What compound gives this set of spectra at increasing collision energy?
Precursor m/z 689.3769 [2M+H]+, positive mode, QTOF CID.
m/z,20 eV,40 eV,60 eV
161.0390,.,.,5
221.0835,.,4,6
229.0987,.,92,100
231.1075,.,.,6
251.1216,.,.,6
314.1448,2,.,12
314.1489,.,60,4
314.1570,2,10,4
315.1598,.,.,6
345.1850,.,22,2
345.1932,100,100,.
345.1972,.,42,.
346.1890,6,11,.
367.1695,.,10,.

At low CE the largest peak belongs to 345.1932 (C18H25N4O3+); by high CE, 229.0987 (C13H13N2O2+) is largest.
FORMULA	C18H24N4O3
SMILES	C(=O)(CCN(C)C(=O)c1ccc2c(c1)[nH]c(=O)n2C1CCCC1)NC
